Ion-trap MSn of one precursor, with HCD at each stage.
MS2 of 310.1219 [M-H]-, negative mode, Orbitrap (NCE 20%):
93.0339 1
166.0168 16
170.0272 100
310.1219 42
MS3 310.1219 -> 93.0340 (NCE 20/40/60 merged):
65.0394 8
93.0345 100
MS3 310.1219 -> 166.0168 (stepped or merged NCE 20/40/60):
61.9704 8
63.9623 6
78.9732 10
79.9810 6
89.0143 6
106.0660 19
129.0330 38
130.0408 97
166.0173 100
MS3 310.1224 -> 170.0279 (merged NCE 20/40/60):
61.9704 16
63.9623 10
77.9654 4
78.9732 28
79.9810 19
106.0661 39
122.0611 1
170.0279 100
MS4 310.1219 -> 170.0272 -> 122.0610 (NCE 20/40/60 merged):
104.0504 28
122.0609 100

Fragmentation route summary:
C14H20N3O3S- -(C7H12N2O)-> C7H8NO2S- -(OS)-> C7H8NO-
Q: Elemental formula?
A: C14H21N3O3S
Q: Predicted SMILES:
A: c1cc(C)ccc1S(=O)(=O)NC(=O)NN1CCCCCC1
Q: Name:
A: tolazamide
